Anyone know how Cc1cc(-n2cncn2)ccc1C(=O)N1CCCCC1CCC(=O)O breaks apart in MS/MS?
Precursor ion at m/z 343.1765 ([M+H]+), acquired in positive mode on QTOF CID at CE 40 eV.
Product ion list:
m_z = [131.0610,132.0446,158.0718,159.0582,160.0849,186.0670,204.0772,343.1778];
rel = [0.06,0.02,0.09,1.00,0.02,0.76,0.06,0.34];
label = ["","C8H6NO+","C9H8N3+","","","C10H8N3O+","","C18H23N4O3+"]
